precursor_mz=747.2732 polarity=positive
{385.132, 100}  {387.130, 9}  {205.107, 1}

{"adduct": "[2M+Na]+", "neutral_mass": "362.1413", "formula": "C17H22N4O3S", "instrument": "Bruker timsTOF Pro 2", "collision_energy": "40 eV", "ccs": "250.8"}
